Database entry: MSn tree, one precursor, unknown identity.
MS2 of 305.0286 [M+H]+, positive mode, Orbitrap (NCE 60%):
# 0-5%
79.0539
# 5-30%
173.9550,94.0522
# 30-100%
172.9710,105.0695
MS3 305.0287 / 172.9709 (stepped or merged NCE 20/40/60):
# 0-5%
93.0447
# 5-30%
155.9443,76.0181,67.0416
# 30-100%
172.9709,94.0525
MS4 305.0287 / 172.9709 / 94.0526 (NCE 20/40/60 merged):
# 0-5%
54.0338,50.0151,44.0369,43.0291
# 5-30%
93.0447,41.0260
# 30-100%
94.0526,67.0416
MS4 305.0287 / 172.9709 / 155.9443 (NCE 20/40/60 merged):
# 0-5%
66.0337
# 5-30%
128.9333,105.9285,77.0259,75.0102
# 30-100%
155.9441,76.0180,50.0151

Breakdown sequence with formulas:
C14H14BrN2O+, minus C9H8O gives C5H6BrN2+, minus Br gives C5H6N2+
C14H14BrN2O+, minus C9H8O gives C5H6BrN2+, minus H3N gives C5H3BrN+
FORMULA: C14H13BrN2O
SMILES: N(C(=O)Cc1ccccc1C)c1ccc(Br)cn1
